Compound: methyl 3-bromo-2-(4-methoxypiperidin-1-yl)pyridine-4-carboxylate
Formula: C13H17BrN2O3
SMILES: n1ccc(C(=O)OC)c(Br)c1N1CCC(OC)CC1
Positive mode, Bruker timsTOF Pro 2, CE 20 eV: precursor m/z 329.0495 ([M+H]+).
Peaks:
large, >30%	242.977 [C8H8BrN2O2+] 297.024 [C12H14BrN2O2+] 329.050 [C13H18BrN2O3+]
medium, 5-30%	268.993 [C10H10BrN2O2+]
